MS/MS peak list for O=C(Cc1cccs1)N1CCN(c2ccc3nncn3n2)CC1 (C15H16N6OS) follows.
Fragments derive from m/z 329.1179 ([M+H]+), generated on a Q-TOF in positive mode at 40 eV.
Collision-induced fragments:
329.119(80) = C15H17N6OS+;231.099(10) = C10H11N6O+;205.120(100) = C9H13N6+;194.064(32) = C10H12NOS+;189.089(12) = C8H9N6+;176.093(21) = C8H10N5+;175.077(10);162.078(91) = C7H8N5+;148.063(12) = C6H6N5+;121.052(49) = C5H5N4+;97.011(74) = C5H5S+;85.077(11) = C4H9N2+
